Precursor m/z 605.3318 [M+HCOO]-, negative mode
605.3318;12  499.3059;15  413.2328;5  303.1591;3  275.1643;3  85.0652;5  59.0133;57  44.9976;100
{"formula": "C32H48O8", "fragments": "499.3059 C30H43O6-, 413.2328 C25H33O5-, 275.1643 C17H23O3-, 85.0652 C5H9O-, 59.0133 C2H3O2-, 44.9976 CHO2-", "name": "CUCURBITACIN Q1", "smiles": "CC(=O)OC(C)(C)C=CC(=O)C(C)(O)C1C(O)CC2(C)C3CC=C4C(CC(O)C(O)C4(C)C)C3(C)C(=O)CC12C", "instrument": "Orbitrap ID-X, MSn scans merged into one pseudo-MS2", "collision_energy": "merged NCE 20/30/40/60"}
